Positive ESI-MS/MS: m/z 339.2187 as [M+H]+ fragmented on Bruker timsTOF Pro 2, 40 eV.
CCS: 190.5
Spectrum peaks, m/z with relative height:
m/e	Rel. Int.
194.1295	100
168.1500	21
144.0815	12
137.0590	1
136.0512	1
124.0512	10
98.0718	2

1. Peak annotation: 194.1295 C10H16N3O+; 168.1500 C9H18N3+; 144.0815 C10H10N+
2. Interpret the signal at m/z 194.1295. C10H16N3O+
3. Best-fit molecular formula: C20H26N4O
4. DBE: 10
5. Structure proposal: Cc1cccc2c(CC(=O)Nc3cc(CCC(C)C)nn3C)c[nH]c12
